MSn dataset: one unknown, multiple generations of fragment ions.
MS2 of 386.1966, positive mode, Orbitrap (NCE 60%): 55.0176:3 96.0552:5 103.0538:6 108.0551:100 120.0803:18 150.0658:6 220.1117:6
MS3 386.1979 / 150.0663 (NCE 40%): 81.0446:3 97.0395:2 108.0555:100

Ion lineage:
C23H24N5O+, minus C16H16N2 gives C7H8N3O+
{"adduct": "[M+H]+", "formula": "C23H23N5O", "smiles": "N(CCC(=O)NCC(c1ccccc1)c1c[nH]c2ccccc12)c1ncccn1"}
